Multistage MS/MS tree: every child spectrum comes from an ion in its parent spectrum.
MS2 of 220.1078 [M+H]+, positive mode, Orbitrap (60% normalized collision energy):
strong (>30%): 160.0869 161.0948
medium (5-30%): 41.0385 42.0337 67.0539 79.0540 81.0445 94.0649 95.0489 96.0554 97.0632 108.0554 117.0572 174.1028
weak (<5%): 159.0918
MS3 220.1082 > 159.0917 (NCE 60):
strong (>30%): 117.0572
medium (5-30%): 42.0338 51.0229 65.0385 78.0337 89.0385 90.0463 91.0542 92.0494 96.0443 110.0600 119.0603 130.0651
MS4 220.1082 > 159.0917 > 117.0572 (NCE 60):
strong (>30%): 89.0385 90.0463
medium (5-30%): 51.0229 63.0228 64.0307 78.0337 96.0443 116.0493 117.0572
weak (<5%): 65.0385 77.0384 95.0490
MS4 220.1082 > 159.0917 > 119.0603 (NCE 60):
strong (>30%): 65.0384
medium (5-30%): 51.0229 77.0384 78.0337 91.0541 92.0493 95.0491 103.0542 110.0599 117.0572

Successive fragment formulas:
C11H14N3O2+ -(CH3NO2)-> C10H11N2+ -(C2H4N)-> C8H7N+
C11H14N3O2+ -(CH3NO2)-> C10H11N2+ -(C3H4)-> C7H7N2+
formula	C11H13N3O2
smiles	Cc1cc(C(=O)O)c(C)n1-c1ccn(C)n1
